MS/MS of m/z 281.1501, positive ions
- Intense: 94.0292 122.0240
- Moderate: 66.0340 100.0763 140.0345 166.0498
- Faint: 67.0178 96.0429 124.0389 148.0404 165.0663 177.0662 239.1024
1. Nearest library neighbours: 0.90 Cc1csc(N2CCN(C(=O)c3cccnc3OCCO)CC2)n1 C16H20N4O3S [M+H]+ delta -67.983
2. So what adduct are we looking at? [M+H]+
3. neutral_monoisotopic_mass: 280.1423
4. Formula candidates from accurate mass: C14H20N2O4 (+1.8 ppm), C11H21FN2O5 (-2.2 ppm), C12H22F2N2OS (+2.6 ppm), C12H25O5P (-4.1 ppm), C14H23ClF2O (+8.1 ppm); 18 CHNOPSFCl formulas within 10 ppm
5. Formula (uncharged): C14H20N2O4
6. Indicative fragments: 100.0763 = methylene-morpholinium
7. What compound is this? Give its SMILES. CC(C)OCC1CN(C(=O)c2cc[nH]c(=O)c2)CCO1
8. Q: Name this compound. 4-{2-[(propan-2-yloxy)methyl]morpholine-4-carbonyl}-1,2-dihydropyridin-2-one
9. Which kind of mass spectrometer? Bruker timsTOF Pro 2
10. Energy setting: 40 eV
11. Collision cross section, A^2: 168.8
